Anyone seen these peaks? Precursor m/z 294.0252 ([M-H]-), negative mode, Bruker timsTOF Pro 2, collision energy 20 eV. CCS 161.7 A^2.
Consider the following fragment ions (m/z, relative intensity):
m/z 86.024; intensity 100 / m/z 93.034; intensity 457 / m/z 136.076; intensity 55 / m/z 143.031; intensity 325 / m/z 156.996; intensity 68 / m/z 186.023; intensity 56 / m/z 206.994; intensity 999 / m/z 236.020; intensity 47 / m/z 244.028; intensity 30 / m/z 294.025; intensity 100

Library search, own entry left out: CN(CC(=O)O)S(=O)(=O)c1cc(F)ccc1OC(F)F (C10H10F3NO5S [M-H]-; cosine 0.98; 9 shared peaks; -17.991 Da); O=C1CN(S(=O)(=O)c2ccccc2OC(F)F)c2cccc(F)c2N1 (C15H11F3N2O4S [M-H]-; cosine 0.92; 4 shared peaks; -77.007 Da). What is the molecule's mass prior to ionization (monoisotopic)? 295.0326. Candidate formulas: C7H16Cl2FN3O2S (+0.2 ppm), C8H13F4NO2S2 (+0.3 ppm), C10H11F2NO5S (-0.4 ppm); 53 CHNOPSFCl formulas within 10 ppm. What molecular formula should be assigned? C10H11F2NO5S. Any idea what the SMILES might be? CN(CC(=O)O)S(=O)(=O)c1ccccc1OC(F)F.
